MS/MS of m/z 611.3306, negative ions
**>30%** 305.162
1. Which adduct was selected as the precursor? [2M-H]-
2. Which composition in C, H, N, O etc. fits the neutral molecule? C15H22N4O3
3. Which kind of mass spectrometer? Bruker timsTOF Pro 2
4. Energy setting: stepped 20/40/60 eV
5. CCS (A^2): 252.4
